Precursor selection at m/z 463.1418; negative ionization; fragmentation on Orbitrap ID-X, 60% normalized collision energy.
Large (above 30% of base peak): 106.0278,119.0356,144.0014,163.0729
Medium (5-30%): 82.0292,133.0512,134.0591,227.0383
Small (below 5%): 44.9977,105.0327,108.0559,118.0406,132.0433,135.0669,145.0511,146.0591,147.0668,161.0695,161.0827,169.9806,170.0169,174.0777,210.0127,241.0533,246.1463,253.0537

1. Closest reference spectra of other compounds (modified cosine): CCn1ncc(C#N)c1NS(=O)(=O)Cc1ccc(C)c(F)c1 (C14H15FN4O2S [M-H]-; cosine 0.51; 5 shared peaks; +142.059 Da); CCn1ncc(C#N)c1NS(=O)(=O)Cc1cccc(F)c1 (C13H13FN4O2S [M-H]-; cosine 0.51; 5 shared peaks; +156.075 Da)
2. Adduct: [M+HCOO]-
3. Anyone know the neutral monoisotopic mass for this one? 418.1433
4. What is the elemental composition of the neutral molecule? C18H20ClFN8O
5. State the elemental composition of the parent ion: C19H21ClFN8O3-
6. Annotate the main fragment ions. 174.0777 C8H8N5-; 119.0356 C5H3N4-; 82.0292 C4H4NO-
7. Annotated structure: CCn1nnc2c(N3CCN(CC(=O)Nc4ccc(F)c(Cl)c4)CC3)ncnc21
